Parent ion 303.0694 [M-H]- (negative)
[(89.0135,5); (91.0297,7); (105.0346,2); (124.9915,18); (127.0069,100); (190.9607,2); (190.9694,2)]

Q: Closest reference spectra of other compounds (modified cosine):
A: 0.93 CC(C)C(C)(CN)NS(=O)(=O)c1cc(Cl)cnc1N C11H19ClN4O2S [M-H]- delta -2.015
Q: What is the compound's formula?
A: C11H17ClN4O2S
Q: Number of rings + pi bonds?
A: 5
Q: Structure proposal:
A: Nc1ncc(Cl)cc1S(=O)(=O)NCC1CCCCN1
Q: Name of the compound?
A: 2-amino-5-chloro-N-[(piperidin-2-yl)methyl]pyridine-3-sulfonamide
Q: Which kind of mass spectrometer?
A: Bruker timsTOF Pro 2
Q: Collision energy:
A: 60 eV
Q: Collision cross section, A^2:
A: 168.1
